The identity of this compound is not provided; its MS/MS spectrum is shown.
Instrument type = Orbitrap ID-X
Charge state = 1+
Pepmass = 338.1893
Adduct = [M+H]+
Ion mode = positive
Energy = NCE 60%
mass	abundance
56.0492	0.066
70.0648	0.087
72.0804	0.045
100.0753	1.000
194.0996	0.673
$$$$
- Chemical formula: C17H27N3O2S
- Write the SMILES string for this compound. C1CN(CC(=O)NCCc2nc(C3CCCCC3)cs2)CCO1
